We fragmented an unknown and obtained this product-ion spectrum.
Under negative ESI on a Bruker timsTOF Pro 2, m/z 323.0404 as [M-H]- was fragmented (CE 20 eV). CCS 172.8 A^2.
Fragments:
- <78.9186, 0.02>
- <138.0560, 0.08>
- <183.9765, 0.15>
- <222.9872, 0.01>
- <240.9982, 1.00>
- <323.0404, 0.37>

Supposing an [M-H]- ion, M works out to 323.0404 + 1.0073 = 324.0477 Da.
Elemental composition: C14H17BrN2O2, +1.0 ppm, RDBE 7.
Candidate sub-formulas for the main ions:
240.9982 C9H10BrN2O-, loss of C5H6O
183.9765 C7H7BrN-, loss of C7H9NO2
138.0560 C7H8NO2-, loss of C7H8BrN
These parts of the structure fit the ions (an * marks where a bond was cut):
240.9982 *NCC(=O)Nc1ccc(Br)cc1C
183.9765 *Nc1ccc(Br)cc1C
138.0560 *C(=O)CNC(=O)CCC=C
Structure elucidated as C=CCCC(=O)NCC(=O)Nc1ccc(Br)cc1C; its formula is C14H17BrN2O2.
